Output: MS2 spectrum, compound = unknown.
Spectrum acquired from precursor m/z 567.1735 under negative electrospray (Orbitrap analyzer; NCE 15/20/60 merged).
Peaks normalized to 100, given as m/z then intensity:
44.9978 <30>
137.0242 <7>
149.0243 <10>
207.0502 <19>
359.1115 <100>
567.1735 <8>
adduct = [M+HCOO]-
fragments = 359.1115 C19H19O7-; 149.0243 C8H5O3-; 44.9978 CHO2-
formula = C25H30O12
class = Phenylpropanoids and polyketides / Tannins
smiles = COC(=O)c1c(C)cc(OC(=O)c2c(C)cc(OC)cc2OC)cc1OC1OC(CO)C(O)C(O)C1O
